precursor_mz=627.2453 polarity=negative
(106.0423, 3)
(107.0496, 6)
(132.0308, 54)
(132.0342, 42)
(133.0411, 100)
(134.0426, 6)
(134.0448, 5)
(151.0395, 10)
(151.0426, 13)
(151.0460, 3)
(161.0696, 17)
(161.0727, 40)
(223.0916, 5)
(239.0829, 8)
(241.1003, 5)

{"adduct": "[2M-H]-", "formula": "C17H18N2O4", "precursor_ion": "C34H35N4O8-", "groups": "carboxylic acid; amide; nitrile; benzene ring", "smiles": "CCOc1ccc(C#N)cc1NC(=O)C1CC=CCC1C(=O)O", "instrument": "Bruker timsTOF Pro 2", "collision_energy": "60 eV", "ccs": "243.9"}
